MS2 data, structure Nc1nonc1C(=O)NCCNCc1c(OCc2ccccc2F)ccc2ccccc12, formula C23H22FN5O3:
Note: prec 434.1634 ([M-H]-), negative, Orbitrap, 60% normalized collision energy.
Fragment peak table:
S, above 30% of base peak: 57.009, 84.020. M, 5-30%: 93.034.
